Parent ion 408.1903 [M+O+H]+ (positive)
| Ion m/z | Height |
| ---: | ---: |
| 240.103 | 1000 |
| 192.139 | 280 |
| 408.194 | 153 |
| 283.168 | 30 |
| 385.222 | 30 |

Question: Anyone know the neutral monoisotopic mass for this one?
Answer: 391.1896
Question: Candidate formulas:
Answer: C17H26N7O2P (-1.2 ppm), C21H24F3N3O (+2.5 ppm), C23H25N3O3 (-3.8 ppm), C18H25N5O5 (+6.5 ppm); 80 CHNOPSFCl formulas within 10 ppm
Question: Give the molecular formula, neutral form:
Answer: C23H25N3O3
Question: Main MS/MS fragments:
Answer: 240.103 C15H14NO2+
Question: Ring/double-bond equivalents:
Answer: 13
Question: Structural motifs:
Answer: amide, methoxy, aniline nitrogen, benzene ring, pyridine, furan
Question: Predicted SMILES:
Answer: COCCc1ccnc(NC(=O)c2occc2CN2c3ccccc3CC2C)c1
Question: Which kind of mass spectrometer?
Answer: Bruker timsTOF Pro 2
Question: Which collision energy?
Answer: 20 eV
Question: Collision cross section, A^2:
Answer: 199.1
